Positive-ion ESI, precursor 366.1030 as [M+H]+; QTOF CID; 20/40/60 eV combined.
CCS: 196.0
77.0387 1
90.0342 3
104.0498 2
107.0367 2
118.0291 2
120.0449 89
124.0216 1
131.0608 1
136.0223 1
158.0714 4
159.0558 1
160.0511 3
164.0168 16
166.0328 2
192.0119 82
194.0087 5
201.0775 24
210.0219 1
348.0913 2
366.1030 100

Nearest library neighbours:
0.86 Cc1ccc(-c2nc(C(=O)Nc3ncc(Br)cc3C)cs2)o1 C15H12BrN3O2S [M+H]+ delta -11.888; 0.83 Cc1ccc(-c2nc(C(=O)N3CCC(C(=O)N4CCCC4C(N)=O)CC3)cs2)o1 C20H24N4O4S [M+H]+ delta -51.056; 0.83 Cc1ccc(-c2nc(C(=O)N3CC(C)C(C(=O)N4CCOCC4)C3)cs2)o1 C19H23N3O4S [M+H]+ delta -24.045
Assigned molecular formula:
C18H15N5O2S
Give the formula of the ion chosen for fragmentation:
C18H16N5O2S+
Structure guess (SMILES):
Cc1ccc(-c2nc(C(=O)Nc3cccc(-c4nncn4C)c3)cs2)o1
